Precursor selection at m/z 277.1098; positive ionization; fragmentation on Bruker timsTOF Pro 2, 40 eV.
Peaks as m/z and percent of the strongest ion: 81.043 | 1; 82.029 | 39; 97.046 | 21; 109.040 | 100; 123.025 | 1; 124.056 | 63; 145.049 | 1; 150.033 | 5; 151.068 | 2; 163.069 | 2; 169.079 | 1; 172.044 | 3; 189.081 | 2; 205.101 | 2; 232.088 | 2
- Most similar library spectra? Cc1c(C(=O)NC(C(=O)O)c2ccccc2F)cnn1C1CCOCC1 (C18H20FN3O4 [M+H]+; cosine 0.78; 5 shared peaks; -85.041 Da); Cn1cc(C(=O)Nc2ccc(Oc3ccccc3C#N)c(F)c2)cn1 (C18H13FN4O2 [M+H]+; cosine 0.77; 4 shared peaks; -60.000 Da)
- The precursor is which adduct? [M+H]+
- Elemental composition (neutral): C13H13FN4O2
- what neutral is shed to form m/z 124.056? C6H7N3O2
- Identify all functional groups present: amide, benzene ring, pyrazole, aryl fluoride
- SMILES: c1nn(C)cc1C(=O)NC(C(N)=O)c1ccc(F)cc1
